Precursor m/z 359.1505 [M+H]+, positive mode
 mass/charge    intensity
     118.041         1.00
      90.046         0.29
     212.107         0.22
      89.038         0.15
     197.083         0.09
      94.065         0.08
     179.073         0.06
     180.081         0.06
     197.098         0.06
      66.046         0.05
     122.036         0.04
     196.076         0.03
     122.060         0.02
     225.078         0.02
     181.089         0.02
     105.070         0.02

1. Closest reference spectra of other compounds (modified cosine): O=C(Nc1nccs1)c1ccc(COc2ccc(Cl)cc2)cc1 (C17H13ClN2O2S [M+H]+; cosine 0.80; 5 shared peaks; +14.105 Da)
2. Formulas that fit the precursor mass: C21H18N4O2 (+0.7 ppm), C17H23FO7 (+1.2 ppm), C16H21F3N4S (-1.9 ppm), C21H26OS2 (+2.0 ppm); 41 CHNOPSFCl formulas within 5 ppm
3. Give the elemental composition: C21H18N4O2
4. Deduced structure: COc1ccccc1NC(=O)c1ccc(Cn2nnc3ccccc32)cc1
5. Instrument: Orbitrap ID-X
6. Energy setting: NCE 60
